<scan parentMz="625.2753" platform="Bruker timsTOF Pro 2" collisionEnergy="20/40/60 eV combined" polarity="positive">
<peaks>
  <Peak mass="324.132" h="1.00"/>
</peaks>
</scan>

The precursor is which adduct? [2M+Na]+. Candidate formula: C16H19N3O3.
